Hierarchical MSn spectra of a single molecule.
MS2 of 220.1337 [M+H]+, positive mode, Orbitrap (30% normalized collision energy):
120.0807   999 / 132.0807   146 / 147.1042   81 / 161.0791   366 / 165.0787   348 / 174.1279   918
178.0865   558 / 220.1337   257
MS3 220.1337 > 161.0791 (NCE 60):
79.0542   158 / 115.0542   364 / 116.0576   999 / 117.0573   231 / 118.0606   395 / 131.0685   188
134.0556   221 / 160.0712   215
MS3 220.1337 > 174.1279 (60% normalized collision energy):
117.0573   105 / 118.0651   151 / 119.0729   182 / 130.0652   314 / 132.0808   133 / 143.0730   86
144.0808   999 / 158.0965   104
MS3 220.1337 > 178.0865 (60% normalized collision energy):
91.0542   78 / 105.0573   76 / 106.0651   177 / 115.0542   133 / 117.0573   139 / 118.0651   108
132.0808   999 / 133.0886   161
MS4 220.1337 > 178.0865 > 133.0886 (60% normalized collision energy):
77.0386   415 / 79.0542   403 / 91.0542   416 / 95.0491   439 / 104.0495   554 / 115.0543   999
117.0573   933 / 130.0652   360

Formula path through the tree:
C13H18NO2+ -(CH2O2)-> C12H16N+
C13H18NO2+ -(C3H6)-> C10H12NO2+ -(CHO2)-> C9H11N+
Question: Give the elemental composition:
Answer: C13H17NO2
Question: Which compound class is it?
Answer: Phenylpropanoic acids
Question: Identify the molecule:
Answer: alminoprofen
Question: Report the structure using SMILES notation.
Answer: C=C(C)CNc1ccc(C(C)C(=O)O)cc1
